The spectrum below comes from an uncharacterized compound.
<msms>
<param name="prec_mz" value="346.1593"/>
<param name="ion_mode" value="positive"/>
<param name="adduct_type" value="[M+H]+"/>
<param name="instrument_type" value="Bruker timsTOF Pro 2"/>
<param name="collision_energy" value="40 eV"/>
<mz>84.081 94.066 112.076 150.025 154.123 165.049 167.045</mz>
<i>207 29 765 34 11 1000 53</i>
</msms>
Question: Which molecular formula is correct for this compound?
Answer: C18H23N3O2S
Question: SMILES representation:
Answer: c12ccccc1n(C)c(=NC(=O)C1CCN(C(=O)CCC)CC1)s2
Question: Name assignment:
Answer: 1-butanoyl-N-(3-methyl-2,3-dihydro-1,3-benzothiazol-2-ylidene)piperidine-4-carboxamide
